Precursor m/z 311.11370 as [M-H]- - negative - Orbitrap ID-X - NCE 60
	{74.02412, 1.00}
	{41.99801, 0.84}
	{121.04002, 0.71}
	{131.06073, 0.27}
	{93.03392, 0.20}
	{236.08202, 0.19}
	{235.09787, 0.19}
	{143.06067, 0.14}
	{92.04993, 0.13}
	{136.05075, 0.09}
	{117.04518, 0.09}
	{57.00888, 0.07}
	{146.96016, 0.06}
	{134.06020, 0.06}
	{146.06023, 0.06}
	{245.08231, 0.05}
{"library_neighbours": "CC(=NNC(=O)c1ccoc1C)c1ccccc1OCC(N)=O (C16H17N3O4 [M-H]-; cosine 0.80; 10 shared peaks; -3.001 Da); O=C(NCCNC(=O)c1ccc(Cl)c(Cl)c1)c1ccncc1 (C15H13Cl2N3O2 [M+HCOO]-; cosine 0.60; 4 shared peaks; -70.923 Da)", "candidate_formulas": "C16H19ClF2N2 (+1.6 ppm), C16H16N4O3 (-4.0 ppm), C15H24Cl2F2 (-4.3 ppm); 23 CHNOPSFCl formulas within 5 ppm", "formula": "C16H16N4O3", "smiles": "CC(=NNC(=O)c1cccnc1)c1ccccc1OCC(N)=O"}
